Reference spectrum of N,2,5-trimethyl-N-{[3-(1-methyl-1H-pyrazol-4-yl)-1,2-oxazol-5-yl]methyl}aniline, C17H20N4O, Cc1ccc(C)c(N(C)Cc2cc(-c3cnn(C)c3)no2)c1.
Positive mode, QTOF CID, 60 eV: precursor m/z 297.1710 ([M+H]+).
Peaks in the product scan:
abundant (>30%): 120.0812
less abundant (5-30%): 77.0388 / 91.0545 / 105.0705 / 132.0813 / 134.0971 / 135.1044
low abundance (<5%): 79.0545 / 93.0703 / 103.0548 / 117.0705 / 118.0656 / 118.0781 / 148.1131
Collision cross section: 177.1
